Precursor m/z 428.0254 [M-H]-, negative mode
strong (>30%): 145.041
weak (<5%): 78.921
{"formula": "C19H16BrN3O4", "diagnostic_ions": "78.921 = bromide", "smiles": "O=C(CCn1ncc(=O)c2ccccc21)Nc1cc2c(cc1Br)OCCO2", "instrument": "Bruker timsTOF Pro 2", "collision_energy": "40 eV", "ccs": "192.4"}
